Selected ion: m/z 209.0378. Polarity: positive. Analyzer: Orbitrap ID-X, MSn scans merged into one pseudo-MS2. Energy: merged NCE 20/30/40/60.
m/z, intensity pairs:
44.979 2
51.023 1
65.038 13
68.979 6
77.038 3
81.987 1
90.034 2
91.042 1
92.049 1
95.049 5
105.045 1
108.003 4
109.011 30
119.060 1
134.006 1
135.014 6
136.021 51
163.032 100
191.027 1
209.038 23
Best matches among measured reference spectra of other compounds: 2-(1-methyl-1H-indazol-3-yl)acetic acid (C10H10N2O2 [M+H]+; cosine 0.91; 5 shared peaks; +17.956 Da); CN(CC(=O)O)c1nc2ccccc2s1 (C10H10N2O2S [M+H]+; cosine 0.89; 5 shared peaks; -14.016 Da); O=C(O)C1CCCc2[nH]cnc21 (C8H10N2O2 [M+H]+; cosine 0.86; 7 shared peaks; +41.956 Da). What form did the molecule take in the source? [M+H]+. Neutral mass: 208.0306. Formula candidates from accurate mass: C9H8N2O2S (-0.6 ppm), C9H5F5 (-3.0 ppm), C6H6F2N2O4 (+4.6 ppm); 6 CHNOPSFCl formulas within 5 ppm. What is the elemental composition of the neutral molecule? C9H8N2O2S. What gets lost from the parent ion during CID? CH2O2 (formic acid (or H2O + CO)) to 163.032. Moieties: carboxylic acid, benzene ring, thiazole. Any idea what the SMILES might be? O=C(O)CNc1nc2ccccc2s1.
